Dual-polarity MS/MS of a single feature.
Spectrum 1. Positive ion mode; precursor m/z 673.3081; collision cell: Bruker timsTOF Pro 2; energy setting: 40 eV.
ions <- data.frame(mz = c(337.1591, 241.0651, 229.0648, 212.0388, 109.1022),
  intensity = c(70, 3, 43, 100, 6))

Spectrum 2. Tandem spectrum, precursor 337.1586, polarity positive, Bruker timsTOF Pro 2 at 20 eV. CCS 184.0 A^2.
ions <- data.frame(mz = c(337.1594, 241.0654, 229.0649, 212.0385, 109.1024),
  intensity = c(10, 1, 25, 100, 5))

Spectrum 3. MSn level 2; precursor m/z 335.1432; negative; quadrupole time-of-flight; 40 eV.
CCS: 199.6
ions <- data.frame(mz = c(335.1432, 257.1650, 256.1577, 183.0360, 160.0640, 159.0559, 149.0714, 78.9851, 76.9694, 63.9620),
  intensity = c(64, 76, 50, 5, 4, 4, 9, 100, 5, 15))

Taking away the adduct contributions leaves 336.1504 from 673.3081 as [2M+H]+, 336.1513 from 337.1586 as [M+H]+, 336.1505 from 335.1432 as [M-H]-.
{"formula": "C17H24N2O3S", "fragments": "from the [M-H]- precursor, 257.1650 C16H21N2O-, 256.1577 C16H20N2O-, 149.0714 C8H9N2O-, 78.9851 CH3O2S-, 63.9620 O2S-", "smiles": "Cc1ccc(C(=O)NC2CC23CCCCC3)cc1NS(C)(=O)=O", "name": "3-methanesulfonamido-4-methyl-N-{spiro[2.5]octan-1-yl}benzamide"}
